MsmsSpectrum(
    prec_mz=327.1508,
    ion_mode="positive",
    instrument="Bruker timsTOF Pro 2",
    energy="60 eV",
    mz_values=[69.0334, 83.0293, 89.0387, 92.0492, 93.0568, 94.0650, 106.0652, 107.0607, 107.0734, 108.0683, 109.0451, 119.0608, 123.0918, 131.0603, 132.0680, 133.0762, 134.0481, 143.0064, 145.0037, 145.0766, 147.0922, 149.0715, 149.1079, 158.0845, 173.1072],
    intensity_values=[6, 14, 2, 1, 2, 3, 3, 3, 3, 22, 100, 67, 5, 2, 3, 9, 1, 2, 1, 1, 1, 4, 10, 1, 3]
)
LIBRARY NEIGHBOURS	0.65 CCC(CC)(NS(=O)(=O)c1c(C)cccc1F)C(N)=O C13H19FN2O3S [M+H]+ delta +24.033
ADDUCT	[M+H]+
NEUTRAL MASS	326.1431
FORMULA	C19H19FN2O2
DIAGNOSTIC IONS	109.0451 = fluorobenzyl
NAME	5-[2-(2-fluorophenyl)acetyl]-1,4-dimethyl-2,3,4,5-tetrahydro-1H-1,5-benzodiazepin-2-one
SMILES	CC1CC(=O)N(C)c2ccccc2N1C(=O)Cc1ccccc1F
